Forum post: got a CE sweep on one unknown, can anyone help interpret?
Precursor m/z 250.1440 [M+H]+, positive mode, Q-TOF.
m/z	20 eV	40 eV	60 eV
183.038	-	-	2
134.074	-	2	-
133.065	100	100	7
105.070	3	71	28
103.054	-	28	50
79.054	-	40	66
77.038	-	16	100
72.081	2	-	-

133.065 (C9H9O+) dominates at low energy and 77.038 (C6H5+) at high energy.
Which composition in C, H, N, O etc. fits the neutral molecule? C14H19NO3. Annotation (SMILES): c1cc(C(=O)N(C)C(CC)C(=O)O)ccc1CC.
